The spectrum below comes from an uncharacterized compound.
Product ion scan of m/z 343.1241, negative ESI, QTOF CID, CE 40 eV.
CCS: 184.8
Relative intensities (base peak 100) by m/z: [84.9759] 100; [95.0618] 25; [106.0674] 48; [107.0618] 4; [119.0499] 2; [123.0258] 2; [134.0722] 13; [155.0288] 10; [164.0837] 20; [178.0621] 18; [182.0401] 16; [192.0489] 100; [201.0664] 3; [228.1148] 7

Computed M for [M-H]-: 343.1241 + 1.0073 = 344.1314
Formula: C17H20N4O2S, +2.0 ppm, RDBE 10 (one of 73 candidates at 10 ppm).
Candidate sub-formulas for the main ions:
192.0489 C10H10NOS-, loss of C7H9N3O
182.0401 C7H8N3OS-, loss of C10H11NO
178.0621 C8H8N3O2-, loss of C9H11NS
164.0837 C8H10N3O-, loss of C9H9NOS
134.0722 C7H8N3-, loss of C10H11NO2S
107.0618 C6H7N2-, loss of C11H12N2O2S
106.0674 C7H8N-, loss of C10H11N3O2S
95.0618 C5H7N2-, loss of C12H12N2O2S
84.9759 C3HOS-, loss of C14H18N4O
Suggested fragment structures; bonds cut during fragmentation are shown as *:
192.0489 *SCC(*)C(=O)Nc1ccc(C)cc1
182.0401 *SCN(*)C(=O)c1cc(C)nn1C
106.0674 *Nc1ccc(C)cc1
95.0618 *c1cc(C)nn1C
What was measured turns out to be Cc1ccc(NC(=O)C2CSCN2C(=O)c2cc(C)nn2C)cc1, i.e. C17H20N4O2S.
Be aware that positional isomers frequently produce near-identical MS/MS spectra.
